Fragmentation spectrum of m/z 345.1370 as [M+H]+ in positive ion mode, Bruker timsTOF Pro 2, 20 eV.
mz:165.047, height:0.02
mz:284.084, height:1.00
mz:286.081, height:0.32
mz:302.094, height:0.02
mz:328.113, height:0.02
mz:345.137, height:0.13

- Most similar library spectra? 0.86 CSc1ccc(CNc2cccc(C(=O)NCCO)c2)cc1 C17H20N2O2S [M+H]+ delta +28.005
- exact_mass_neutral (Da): 344.1292
- What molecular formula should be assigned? C19H21ClN2O2
- Report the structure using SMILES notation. O=C(NCCO)c1cccc(NC2CC(c3ccccc3Cl)C2)c1
